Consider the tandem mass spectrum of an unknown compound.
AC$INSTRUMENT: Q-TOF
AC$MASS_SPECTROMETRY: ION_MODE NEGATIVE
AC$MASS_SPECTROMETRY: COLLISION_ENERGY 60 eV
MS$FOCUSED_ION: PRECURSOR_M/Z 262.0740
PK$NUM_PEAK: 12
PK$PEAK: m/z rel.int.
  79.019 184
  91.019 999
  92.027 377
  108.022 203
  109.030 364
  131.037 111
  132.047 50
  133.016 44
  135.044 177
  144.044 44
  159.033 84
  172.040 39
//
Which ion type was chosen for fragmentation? [M-H]-
Best-fit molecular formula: C13H13NO5
Canonical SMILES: O=C(NC1(C(=O)O)CC1)c1cccc2c1OCCO2
Proper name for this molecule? 1-(2,3-dihydro-1,4-benzodioxine-5-amido)cyclopropane-1-carboxylic acid
